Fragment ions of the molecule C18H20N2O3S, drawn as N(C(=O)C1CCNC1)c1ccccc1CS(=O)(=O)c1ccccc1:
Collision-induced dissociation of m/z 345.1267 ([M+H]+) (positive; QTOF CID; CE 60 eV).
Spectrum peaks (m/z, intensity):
strong (>30%): 106.066 [C7H8N+] 118.066 [C8H8N+]
medium (5-30%): 70.067 [C4H8N+] 77.040 [C6H5+] 91.055 [C7H7+] 98.061 [C5H8NO+] 117.058 [C8H7N+] 130.066 [C9H8N+] 131.073 [C9H9N+] 174.091 [C11H12NO+] 184.100 185.107 [C12H13N2+]
CCS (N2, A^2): 180.8
